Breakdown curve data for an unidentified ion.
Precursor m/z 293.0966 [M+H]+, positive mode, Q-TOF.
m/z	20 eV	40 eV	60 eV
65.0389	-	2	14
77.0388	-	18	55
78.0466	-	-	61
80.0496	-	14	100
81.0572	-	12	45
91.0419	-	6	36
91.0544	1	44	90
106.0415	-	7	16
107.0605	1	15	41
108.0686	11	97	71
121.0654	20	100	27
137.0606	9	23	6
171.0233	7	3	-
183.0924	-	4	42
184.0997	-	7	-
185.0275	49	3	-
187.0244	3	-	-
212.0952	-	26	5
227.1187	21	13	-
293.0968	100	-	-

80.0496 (C5H6N+) becomes the base peak at high energy, while 293.0968 (C14H17N2O3S+) holds that role at low energy.
Composition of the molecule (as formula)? C14H16N2O3S. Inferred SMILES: COc1ccc(S(=O)(=O)Nc2ncccc2C)c(C)c1.
